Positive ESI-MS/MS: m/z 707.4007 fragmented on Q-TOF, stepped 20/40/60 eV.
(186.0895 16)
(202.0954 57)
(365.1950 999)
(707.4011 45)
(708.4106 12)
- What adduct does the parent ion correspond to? [2M+Na]+
- What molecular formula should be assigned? C19H26N4O2
- Molecular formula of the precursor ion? C38H52N8NaO4+
- Fragment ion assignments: 365.1950 C19H26N4NaO2+, 202.0954 C9H13N3NaO+
- 2D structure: CCC(C)n1nc(NC(=O)N2CCc3c(cccc3OC)C2)cc1C
